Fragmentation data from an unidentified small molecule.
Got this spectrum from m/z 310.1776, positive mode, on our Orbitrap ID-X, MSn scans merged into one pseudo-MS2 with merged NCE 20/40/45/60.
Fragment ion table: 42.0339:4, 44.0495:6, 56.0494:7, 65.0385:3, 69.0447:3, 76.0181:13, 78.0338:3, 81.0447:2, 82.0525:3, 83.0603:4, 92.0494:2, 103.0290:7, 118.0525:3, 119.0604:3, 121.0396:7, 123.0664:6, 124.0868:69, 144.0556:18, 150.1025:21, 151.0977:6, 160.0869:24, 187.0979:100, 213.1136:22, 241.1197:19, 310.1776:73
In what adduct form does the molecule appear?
[M+H]+
Fragmentation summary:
213.1136 C12H13N4+; 187.0979 C10H11N4+; 124.0868 C6H10N3+
Can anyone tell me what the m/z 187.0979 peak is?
C10H11N4+
MolecularFormula:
C16H19N7
DBE:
11
What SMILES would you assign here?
Cc1nc(N2CCN(c3nccn3C)CC2)c2ccncc2n1
